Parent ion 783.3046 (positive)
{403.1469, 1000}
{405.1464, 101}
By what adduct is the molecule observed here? [2M+Na]+. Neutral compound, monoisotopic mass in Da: 380.1570. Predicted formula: C19H25FN2O3S. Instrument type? Bruker timsTOF Pro 2. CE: 20/40/60 eV combined. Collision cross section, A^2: 265.9.
